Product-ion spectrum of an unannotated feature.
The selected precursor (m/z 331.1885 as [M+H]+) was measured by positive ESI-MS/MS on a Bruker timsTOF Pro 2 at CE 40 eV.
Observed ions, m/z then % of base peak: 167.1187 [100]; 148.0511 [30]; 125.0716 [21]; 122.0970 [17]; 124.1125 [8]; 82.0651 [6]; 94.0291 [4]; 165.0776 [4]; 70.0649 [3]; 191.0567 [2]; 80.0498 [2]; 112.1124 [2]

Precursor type [M+H]+; M(neutral) = 331.1885 - 1.0073 = 330.1812 Da.
10 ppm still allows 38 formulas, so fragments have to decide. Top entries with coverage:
C11H25F3N6S -0.4 ppm, 90%
C13H23FN6O3 -1.0 ppm, 99%
C16H22N6O2 +2.4 ppm, 100%
C16H30N2OS2 +3.8 ppm, 85%
C15H26N2O6 +6.5 ppm, 85%
Coverage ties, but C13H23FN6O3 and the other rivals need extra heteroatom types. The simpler C16H22N6O2 is right (+2.4 ppm; RDBE 9).
Fragment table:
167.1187 C9H15N2O+, loss of C7H8N4O
148.0511 C7H6N3O+, loss of C9H17N3O
125.0716 C6H9N2O+, loss of C10H14N4O
124.1125 C8H14N+, loss of C8H9N5O2
122.0970 C8H12N+, loss of C8H11N5O2
Substructure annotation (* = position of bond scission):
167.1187 *C(=O)NCC1CCN(C2CC2)C1
148.0511 *Cc1nc(-c2ccco2)n[nH]1
125.0716 *C(=O)NCC1CCN(*)C1
124.1125 *CC1CCN(C2CC2)C1
Which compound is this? 3-[(1-cyclopropylpyrrolidin-3-yl)methyl]-1-{[3-(furan-2-yl)-1H-1,2,4-triazol-5-yl]methyl}urea, C16H22N6O2, SMILES O=C(NCc1nc(-c2ccco2)n[nH]1)NCC1CCN(C2CC2)C1.
